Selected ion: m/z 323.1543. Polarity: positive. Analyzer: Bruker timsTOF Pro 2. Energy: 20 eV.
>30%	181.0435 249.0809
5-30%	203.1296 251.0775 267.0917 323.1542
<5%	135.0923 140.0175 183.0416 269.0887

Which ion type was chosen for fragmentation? [M+H]+. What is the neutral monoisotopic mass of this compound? 322.1463. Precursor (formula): C15H23N4O2S+. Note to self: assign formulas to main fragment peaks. 267.0917 C11H15N4O2S+; 249.0809 C11H13N4OS+; 181.0435 C8H9N2OS+. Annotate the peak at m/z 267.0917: C11H15N4O2S+. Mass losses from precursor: C4H8 (butene) to 267.0917. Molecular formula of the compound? C15H22N4O2S. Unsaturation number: 7. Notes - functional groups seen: aniline nitrogen, pyridine, pyrazole. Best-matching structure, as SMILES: CC(C)(C)S(=O)(=O)c1ccc(N(C)CCn2cccn2)cn1. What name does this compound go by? N-methyl-6-(2-methylpropane-2-sulfonyl)-N-[2-(1H-pyrazol-1-yl)ethyl]pyridin-3-amine.
